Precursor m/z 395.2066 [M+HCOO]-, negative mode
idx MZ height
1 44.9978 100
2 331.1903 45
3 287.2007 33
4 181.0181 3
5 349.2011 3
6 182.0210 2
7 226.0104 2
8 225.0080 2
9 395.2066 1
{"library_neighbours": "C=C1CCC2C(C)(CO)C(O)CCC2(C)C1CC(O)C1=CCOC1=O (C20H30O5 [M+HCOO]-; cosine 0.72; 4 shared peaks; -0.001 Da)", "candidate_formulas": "C15H31ClN4O3 (-0.2 ppm), C18H32F2O2S (-2.0 ppm), C20H30O5 (-2.6 ppm), C16H26F4N4 (-2.7 ppm); 11 CHNOPSFCl formulas within 5 ppm", "formula": "C20H30O5", "fragments": "331.1903 C20H27O4-, 287.2007 C19H27O2-, 44.9978 CHO2-", "class": "Lactones / Gamma butyrolactones", "np_class": "Terpenoids > Diterpenoids", "name": "Andrographolide", "smiles": "C1(C)(CO)C(O)CCC2(C)C(CC=C3C(=O)OCC3O)C(=C)CCC12", "main_family": "Acanthaceae", "instrument": "Orbitrap ID-X", "collision_energy": "NCE 20"}
